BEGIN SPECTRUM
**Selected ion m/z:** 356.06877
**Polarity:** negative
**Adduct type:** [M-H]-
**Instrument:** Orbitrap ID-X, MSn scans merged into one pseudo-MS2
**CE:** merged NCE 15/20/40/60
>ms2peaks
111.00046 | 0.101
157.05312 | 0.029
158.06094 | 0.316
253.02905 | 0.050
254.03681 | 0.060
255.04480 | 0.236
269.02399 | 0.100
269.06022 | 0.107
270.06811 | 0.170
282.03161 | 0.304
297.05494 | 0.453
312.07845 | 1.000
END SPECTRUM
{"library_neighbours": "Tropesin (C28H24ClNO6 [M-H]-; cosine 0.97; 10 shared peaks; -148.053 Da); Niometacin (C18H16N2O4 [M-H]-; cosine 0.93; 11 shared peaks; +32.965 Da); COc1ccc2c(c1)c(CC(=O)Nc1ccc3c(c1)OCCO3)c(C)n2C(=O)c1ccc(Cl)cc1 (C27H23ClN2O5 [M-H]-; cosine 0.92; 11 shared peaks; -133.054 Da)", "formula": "C19H16ClNO4", "neutral_losses": "CO2 (carbon dioxide) to 312.07845", "class": "Indoles and derivatives / Benzoylindoles", "np_class": "Alkaloids; Tryptophan alkaloids; Carboline alkaloids", "smiles": "COc1ccc2c(c1)c(CC(=O)O)c(C)n2C(=O)c1ccc(Cl)cc1", "name": "indomethacin", "reported_from": "Penicillium purpurogenum, Penicillium chrysogenum"}
